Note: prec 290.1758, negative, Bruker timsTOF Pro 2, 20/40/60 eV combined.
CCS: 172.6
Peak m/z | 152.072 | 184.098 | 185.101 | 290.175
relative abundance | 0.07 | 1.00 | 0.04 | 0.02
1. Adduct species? [M-H]-
2. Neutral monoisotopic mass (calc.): 291.1834
3. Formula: C17H25NO3
4. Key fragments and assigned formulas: 184.098 C9H14NO3-; 152.072 C8H10NO2-
5. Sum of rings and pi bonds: 6
6. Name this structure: 2-hydroxy-N-[(1-methoxycyclobutyl)methyl]-2-methyl-3-phenylbutanamide
7. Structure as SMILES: COC1(CNC(=O)C(C)(O)C(C)c2ccccc2)CCC1
